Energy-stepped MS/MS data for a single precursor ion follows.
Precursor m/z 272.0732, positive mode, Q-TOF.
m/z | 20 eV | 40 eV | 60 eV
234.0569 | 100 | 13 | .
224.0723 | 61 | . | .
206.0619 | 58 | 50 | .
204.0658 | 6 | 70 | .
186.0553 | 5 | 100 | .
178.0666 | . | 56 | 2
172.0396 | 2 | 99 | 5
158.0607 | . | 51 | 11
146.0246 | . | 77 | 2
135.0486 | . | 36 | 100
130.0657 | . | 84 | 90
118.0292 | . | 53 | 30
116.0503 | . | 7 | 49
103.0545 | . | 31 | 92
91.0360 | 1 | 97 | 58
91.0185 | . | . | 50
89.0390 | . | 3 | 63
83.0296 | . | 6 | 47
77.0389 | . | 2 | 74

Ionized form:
[M+H]+
Which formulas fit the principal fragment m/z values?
224.0723 C11H11FNO3+; 204.0658 C11H10NO3+; 186.0553 C11H8NO2+; 178.0666 C10H9FNO+; 172.0396 C10H6NO2+; 135.0486 C5H7F2NO+; 130.0657 C9H8N+; 118.0292 C7H4NO+
Neutral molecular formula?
C12H11F2NO4
Any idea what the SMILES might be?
CC1(C(=O)Nc2ccc(O)c(C(=O)O)c2)CC1(F)F
